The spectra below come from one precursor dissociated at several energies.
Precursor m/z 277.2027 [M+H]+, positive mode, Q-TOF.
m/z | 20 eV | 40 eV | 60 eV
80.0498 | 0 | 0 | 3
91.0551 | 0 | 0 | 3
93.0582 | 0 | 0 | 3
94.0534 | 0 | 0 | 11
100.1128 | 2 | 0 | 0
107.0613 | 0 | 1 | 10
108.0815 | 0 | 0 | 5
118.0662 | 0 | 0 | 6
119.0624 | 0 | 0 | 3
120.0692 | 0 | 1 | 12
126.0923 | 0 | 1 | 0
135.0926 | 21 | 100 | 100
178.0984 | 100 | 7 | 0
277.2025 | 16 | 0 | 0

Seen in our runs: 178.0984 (C9H12N3O+) tops the low-energy scan, 135.0926 (C8H11N2+) tops the high-energy scan.
Major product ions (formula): 178.0984 C9H12N3O+, 135.0926 C8H11N2+, 120.0692 C7H8N2+, 107.0613 C6H7N2+, 94.0534 C5H6N2+
Which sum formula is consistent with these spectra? C15H24N4O
Assigned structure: CC1CCCN(C(=O)NCc2cn3c(n2)CCCC3)C1
